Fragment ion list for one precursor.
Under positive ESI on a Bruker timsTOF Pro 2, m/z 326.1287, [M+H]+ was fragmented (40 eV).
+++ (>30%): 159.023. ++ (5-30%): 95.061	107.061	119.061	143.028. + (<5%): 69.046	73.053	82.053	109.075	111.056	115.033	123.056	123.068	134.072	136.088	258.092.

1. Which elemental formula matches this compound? C13H19N5O3S
2. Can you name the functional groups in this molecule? methoxy, sulfonamide, pyrrolidine, imidazole, pyrazole
3. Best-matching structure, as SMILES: COC1CC(c2ncc[nH]2)N(S(=O)(=O)c2cn(C)nc2C)C1
